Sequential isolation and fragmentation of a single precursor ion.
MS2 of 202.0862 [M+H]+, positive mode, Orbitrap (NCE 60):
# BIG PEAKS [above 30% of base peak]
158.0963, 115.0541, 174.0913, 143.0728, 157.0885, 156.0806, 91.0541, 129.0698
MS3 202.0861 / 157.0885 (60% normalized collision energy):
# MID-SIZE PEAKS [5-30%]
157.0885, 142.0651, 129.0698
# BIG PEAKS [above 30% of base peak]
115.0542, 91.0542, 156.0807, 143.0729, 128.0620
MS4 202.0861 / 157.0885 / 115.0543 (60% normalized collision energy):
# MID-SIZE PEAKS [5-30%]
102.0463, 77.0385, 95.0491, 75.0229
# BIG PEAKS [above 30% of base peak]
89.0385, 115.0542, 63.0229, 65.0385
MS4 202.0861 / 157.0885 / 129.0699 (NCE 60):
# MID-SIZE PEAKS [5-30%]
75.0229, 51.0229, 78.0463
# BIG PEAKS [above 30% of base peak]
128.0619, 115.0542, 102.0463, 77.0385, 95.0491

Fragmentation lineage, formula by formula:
C12H12NO2+, minus CHO2 gives C11H11N+, minus C2H4N gives C9H7+
C12H12NO2+, minus CHO2 gives C11H11N+, minus CH2N gives C10H9+
Top-ranked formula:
C12H11NO2
Best-matching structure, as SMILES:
Cc1nc2ccccc2c(C(=O)O)c1C
